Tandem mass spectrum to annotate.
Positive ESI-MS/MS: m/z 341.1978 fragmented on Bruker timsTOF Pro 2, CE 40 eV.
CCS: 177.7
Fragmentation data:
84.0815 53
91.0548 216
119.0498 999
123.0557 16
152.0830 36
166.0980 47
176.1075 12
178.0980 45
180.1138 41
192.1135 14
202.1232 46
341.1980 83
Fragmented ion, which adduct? [M+H]+
Neutral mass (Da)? 340.1899
What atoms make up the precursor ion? C19H25N4O2+
Major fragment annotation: 202.1232 C13H16NO+, 166.0980 C8H12N3O+, 119.0498 C8H7O+, 91.0548 C7H7+, 84.0815 C5H10N+
Determine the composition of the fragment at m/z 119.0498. C8H7O+
Going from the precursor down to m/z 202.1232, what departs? C6H9N3O
Determine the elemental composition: C19H24N4O2
Unsaturation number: 10
Functional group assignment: amide, methoxy, aniline nitrogen, benzene ring, pyrimidine
Assigned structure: C1CCN(C(=O)c2cccc(C)c2)CCN1c1cc(C)nc(OC)n1
